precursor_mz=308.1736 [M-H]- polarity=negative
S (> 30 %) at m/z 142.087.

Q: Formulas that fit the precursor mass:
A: C14H23N5O3 (+2.5 ppm), C12H25F2N5S (+3.2 ppm), C14H31NO2S2 (+4.1 ppm), C9H21F2N9O (-9.2 ppm); 13 CHNOPSFCl formulas within 10 ppm
Q: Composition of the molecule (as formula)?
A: C14H23N5O3
Q: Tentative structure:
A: CCc1nncn1CCNC(=O)N1CCC(C)(C(=O)O)CC1
Q: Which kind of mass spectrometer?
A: Bruker timsTOF Pro 2
Q: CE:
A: 40 eV
Q: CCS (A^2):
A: 172.0
